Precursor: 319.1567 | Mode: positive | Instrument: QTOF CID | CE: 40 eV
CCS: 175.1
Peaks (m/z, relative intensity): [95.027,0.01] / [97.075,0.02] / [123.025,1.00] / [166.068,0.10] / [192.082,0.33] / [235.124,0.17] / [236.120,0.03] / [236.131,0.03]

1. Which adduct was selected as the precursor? [M+H]+
2. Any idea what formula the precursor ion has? C16H20FN4O2+
3. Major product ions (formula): 235.124 C13H16FN2O+, 192.082 C11H11FNO+, 123.025 C7H4FO+
4. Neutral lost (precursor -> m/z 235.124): C3H4N2O
5. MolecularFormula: C16H19FN4O2
6. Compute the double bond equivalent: 9
7. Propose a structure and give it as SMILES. Cc1noc(C(C)N2CCN(C(=O)c3ccccc3F)CC2)n1
